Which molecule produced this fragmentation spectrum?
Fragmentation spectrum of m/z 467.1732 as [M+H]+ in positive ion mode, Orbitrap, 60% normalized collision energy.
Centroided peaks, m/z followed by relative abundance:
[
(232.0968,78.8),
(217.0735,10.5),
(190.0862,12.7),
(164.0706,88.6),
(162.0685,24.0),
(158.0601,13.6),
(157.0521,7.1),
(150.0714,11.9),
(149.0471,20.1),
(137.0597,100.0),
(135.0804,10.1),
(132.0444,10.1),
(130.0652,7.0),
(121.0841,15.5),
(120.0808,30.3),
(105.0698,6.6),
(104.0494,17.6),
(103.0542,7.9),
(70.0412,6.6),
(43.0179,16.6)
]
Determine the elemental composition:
C24H23FN4O5
Can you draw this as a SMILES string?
COc1cccc(-c2nc(COC(=O)c3nnn(-c4ccc(C)c(F)c4)c3C)c(C)o2)c1OC
